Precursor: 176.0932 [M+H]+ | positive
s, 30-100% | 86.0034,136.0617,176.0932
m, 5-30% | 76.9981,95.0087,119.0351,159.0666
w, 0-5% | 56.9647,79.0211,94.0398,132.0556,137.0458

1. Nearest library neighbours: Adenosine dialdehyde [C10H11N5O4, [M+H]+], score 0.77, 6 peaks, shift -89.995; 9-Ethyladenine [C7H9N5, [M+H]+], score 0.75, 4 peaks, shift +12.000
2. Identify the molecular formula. C8H9N5
3. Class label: Organoheterocyclic compounds > Imidazopyrimidines > Purines and purine derivatives
4. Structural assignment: CC=Cn1cnc2c(N)ncnc21
5. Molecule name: (Z)-9-Propenyladenine
6. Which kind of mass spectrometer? Orbitrap ID-X
7. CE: 45% (normalized)
